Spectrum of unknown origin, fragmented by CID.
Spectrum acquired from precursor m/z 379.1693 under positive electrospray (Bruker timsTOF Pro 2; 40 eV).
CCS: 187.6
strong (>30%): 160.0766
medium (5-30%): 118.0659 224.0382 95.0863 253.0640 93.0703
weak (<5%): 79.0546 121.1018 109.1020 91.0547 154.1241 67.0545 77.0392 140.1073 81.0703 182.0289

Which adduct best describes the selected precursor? [M+H]+. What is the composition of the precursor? C19H27N2O4S+. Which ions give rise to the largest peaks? 253.0640 C11H13N2O3S+; 224.0382 C10H10NO3S+; 160.0766 C10H10NO+; 118.0659 C8H8N+; 95.0863 C7H11+. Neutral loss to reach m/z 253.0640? C8H14O. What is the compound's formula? C19H26N2O4S. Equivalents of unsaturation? 8. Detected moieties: amide, sulfonamide, benzene ring, pyrrolidine. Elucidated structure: C1COCCC12CCN(S(=O)(=O)c1ccc3c(c1)N(C(C)=O)CC3)C2C.
